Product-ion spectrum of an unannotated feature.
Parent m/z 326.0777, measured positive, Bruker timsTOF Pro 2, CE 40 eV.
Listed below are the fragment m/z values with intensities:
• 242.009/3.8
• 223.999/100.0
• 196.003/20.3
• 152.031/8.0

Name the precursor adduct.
[M+H]+
Q: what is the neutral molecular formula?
C14H13F2N3O2S
What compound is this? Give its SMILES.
NC(=O)CCCNC(=O)c1csc(-c2c(F)cccc2F)n1
Can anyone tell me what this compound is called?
4-{[2-(2,6-difluorophenyl)-1,3-thiazol-4-yl]formamido}butanamide
